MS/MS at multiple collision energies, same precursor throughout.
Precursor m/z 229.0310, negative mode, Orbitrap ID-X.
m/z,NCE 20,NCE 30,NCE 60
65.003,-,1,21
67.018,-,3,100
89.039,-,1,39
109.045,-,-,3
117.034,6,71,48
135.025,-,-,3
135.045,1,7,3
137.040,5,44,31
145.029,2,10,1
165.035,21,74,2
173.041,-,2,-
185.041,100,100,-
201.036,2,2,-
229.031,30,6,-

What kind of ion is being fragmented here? [M-H]-. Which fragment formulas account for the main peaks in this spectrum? 185.041 C9H7F2O2-; 165.035 C9H6FO2-; 145.029 C9H5O2-; 137.040 C8H6FO-; 117.034 C8H5O-; 89.039 C7H5-. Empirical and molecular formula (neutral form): C10H8F2O4. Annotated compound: 6-(difluoromethoxy)-2,3-dihydro-1-benzofuran-2-carboxylic acid. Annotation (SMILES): O=C(O)C1Cc2ccc(OC(F)F)cc2O1.
